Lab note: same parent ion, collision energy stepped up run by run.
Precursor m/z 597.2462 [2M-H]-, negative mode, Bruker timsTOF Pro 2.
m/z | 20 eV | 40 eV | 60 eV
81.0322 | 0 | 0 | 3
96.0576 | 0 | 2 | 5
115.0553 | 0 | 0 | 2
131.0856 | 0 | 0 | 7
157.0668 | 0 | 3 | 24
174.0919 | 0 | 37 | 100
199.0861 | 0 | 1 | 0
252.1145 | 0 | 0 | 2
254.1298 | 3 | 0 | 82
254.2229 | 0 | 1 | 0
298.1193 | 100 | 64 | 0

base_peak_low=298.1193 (C16H16N3O3-); base_peak_high=174.0919 (C11H12NO-)
{"fragments": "298.1193 C16H16N3O3-; 254.1298 C15H16N3O-; 174.0919 C11H12NO-; 157.0668 C11H9O-", "formula": "C16H17N3O3", "smiles": "Cc1ccccc1C1CC1C(=O)Nc1ccn(CC(=O)O)n1"}
